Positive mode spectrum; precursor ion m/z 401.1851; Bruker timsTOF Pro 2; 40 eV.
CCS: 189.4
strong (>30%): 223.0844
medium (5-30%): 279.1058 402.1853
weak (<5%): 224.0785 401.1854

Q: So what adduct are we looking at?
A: [M+Na]+
Q: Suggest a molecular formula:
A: C23H26N2O3
Q: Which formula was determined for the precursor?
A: C23H26N2NaO3+
Q: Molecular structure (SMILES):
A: c1ccc(C)c(C)c1OC(C)C(=O)N1CCCC(c2nc3ccccc3o2)C1
